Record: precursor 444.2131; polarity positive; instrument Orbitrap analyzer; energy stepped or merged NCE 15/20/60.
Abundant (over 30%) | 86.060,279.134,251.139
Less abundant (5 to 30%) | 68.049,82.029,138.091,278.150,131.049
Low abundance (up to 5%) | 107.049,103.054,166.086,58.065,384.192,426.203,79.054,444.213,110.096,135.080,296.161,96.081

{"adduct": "[M+H]+", "neutral_mass": "443.2056", "formula": "C23H29N3O6", "rdbe": "11", "name": "VHL Ligand 8", "smiles": "Cc1cc(C(C(=O)N2CC(O)CC2C(=O)NC(CC(=O)O)c2ccccc2)C(C)C)on1"}
